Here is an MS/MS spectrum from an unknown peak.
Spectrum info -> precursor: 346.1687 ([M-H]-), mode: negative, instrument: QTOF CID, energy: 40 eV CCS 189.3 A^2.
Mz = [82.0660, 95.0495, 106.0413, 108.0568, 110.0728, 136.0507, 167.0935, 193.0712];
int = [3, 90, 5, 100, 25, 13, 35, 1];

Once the [M-H]- adduct is accounted for, M = 346.1687 + 1.0073 = 347.1760 Da.
37 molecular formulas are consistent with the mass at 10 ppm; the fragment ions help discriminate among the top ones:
C17H22FN5O2 +0.6 ppm, 100%
C18H26N3O2P -0.8 ppm, 100%
C20H21N5O +3.9 ppm, 100%
C15H21F4N5 +7.7 ppm, 100%
C12H20F3N9 -9.8 ppm, 100%
Explained-intensity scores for C17H22FN5O2 and C20H21N5O are indistinguishable; the molecular formula is C17H22FN5O2 (+0.6 ppm, RDBE 9).
How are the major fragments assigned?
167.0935 C7H11N4O-, loss of C10H10FNO
136.0507 C6H6N3O-, loss of C11H15FN2O
110.0728 C5H8N3-, loss of C12H13FN2O2
108.0568 C5H6N3-, loss of C12H15FN2O2
106.0413 C5H4N3-, loss of C12H17FN2O2
Match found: C17H22FN5O2 / CNC(=O)Cn1nc(NC(=O)NC(C)c2ccc(F)cc2C)cc1C
